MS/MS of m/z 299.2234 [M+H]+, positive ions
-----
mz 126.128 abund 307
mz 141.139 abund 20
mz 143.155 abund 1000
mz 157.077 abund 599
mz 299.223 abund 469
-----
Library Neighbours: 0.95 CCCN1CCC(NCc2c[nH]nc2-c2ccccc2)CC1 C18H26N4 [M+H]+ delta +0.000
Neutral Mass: 298.2157
Candidate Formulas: C18H26N4 (+1.3 ppm), C8H24F2N10 (+2.6 ppm), C12H28F2N4O2 (-6.4 ppm); 6 CHNOPSFCl formulas within 10 ppm
Formula: C18H26N4
Fragments: 157.077 C10H9N2+; 143.155 C8H19N2+; 126.128 C8H16N+
Smiles: CC(C)N1CCC(NCc2c[nH]nc2-c2ccccc2)CC1
Instrument: Bruker timsTOF Pro 2
Collision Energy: 20 eV
Ccs: 167.9
